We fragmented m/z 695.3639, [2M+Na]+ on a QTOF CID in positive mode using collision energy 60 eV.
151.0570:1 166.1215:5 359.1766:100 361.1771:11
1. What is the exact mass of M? 336.1871
2. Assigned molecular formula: C18H28N2O2S
3. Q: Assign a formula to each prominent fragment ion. 359.1766 C18H28N2NaO2S+, 166.1215 C10H16NO+
4. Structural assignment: COC1(C)CCCN(C(=O)NC(C)c2ccc(SC)cc2)CC1
